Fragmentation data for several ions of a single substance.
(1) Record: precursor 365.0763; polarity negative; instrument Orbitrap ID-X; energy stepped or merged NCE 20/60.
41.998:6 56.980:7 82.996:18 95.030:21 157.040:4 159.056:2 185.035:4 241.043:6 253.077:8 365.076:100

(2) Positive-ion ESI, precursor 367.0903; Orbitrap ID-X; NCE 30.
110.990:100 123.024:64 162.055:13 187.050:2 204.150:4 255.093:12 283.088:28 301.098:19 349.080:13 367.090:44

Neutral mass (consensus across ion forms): 366.0836 from 365.0763 as [M-H]-, 366.0830 from 367.0903 as [M+H]+
What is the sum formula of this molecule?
C20H15FN2O2S
Exercise: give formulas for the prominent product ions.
from the [M-H]- precursor, 241.043 C13H9N2OS-; 157.040 C9H5N2O-; 95.030 C6H4F-; 82.996 C4H3S-; 41.998 CNO-
Assigned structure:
O=C(Nc1ccc2c(c1)N(C(=O)c1cccs1)CC2)c1ccc(F)cc1
